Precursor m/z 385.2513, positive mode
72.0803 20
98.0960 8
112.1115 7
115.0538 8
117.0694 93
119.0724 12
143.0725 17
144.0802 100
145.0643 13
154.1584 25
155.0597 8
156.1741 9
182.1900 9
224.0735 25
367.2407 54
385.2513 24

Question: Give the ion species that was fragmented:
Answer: [M+H]+
Question: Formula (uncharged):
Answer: C20H36N2O3S
Question: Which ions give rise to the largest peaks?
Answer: 367.2407 C20H35N2O2S+, 224.0735 C11H14NO2S+, 154.1584 C10H20N+, 144.0802 C10H10N+, 117.0694 C9H9+
Question: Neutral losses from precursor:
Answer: H2O (water) to 367.2407
Question: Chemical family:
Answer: Phenylbutylamines
Question: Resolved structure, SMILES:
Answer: CCCCCCCN(CC)CCCC(O)c1ccc(NS(C)(=O)=O)cc1
Question: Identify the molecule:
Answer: Ibutilide
Question: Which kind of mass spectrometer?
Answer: Orbitrap ID-X
Question: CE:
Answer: stepped or merged NCE 20/30/60
